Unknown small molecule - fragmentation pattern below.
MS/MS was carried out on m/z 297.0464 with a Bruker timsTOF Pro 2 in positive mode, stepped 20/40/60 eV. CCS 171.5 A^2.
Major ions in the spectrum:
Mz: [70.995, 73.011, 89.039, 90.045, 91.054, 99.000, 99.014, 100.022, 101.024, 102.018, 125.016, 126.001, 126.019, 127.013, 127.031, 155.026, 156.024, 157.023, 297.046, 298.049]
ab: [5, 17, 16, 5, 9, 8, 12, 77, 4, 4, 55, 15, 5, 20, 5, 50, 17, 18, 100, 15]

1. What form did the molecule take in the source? [M+H]+
2. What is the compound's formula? C13H13ClN2O2S
3. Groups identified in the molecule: amide; methoxy; benzene ring; thiazole; aryl chloride
4. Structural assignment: COc1ccc(Cl)cc1CNC(=O)c1scnc1C
